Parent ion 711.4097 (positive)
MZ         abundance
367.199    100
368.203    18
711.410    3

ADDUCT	[2M+Na]+
FORMULA	C20H28N2O3
FRAGMENTS	367.199 C20H28N2NaO3+
INSTRUMENT	Bruker timsTOF Pro 2
COLLISION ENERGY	20 eV
CCS	261.9
